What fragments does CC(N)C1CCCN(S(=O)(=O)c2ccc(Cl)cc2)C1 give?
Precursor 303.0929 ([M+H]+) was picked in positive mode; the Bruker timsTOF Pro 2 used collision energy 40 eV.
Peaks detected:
Intense (> 30 %): [111.000 [C6H4Cl+], 174.962 [C6H4ClO2S+]]
Moderate (5–30 %): [110.097 [C7H12N+], 139.006, 218.004 [C8H9ClNO2S+]]
Faint (≤ 5 %): [75.024 [C6H3+], 96.081 [C6H10N+], 158.967 [C6H4ClOS+], 286.067 [C13H17ClNO2S+]]
